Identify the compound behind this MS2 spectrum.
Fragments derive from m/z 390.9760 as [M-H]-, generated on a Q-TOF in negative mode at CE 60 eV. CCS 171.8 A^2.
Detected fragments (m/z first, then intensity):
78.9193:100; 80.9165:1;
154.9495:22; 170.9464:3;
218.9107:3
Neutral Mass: 391.9830
Precursor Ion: C16H12BrN2O3S-
Fragments: 218.9107 C6H4BrO2S-; 154.9495 C6H4Br-; 78.9193 Br-
Diagnostic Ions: 78.9193 = bromide
Formula: C16H13BrN2O3S
Rdbe: 11
Groups: sulfonamide, benzene ring, aryl bromide
Smiles: c1ccccc1-c1onc(C)c1NS(=O)(=O)c1ccc(Br)cc1
Name: 4-bromo-N-(3-methyl-5-phenyl-1,2-oxazol-4-yl)benzene-1-sulfonamide
